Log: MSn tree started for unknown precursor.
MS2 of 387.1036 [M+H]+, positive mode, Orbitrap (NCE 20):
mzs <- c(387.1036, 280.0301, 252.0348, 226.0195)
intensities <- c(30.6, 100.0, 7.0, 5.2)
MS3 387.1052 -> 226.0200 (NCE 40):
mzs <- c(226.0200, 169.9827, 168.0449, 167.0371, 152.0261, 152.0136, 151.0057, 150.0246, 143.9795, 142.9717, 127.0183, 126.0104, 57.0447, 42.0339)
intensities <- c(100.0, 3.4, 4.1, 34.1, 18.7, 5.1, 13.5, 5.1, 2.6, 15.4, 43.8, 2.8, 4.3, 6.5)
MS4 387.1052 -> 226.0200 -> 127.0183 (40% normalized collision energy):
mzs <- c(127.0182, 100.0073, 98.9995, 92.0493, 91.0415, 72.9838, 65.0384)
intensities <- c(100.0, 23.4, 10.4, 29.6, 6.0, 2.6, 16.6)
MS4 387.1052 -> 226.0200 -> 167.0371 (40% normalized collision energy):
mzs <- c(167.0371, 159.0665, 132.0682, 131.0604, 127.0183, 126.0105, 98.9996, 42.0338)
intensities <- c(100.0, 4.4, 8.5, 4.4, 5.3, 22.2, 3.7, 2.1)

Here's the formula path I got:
C19H20ClN4OS+ -(C10H11NO)-> C9H9ClN3S+ -(CHNS)-> C8H8ClN2+
{"formula": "C19H19ClN4OS", "smiles": "Cc1ccc(NC(=O)C(C)Sc2nnc(C)n2-c2cccc(Cl)c2)cc1"}
